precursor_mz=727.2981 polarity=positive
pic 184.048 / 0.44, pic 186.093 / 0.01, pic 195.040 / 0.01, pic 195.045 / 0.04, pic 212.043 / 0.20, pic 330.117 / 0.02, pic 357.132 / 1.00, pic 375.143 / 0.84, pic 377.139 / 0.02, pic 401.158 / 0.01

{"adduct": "[2M+Na]+", "formula": "C19H20N4O3", "smiles": "Cc1[nH]c2ccnn2c(=O)c1CC(=O)N1CCC(C)c2cccc(O)c21", "instrument": "Bruker timsTOF Pro 2", "collision_energy": "60 eV", "ccs": "243.2"}
